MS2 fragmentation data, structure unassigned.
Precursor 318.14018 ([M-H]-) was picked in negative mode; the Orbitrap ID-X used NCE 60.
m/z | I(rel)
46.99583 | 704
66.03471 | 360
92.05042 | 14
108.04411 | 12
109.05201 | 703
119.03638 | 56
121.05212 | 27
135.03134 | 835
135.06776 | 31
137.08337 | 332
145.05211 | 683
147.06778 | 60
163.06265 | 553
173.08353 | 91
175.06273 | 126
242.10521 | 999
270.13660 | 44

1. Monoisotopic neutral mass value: 319.1467
2. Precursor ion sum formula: C15H20N5OS-
3. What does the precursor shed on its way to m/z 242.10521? C3H8S
4. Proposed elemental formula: C15H21N5OS
5. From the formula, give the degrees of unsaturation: 8
6. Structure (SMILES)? CSCCC(C(=O)Nc1n[nH]c(C2CCC2)n1)n1cccc1
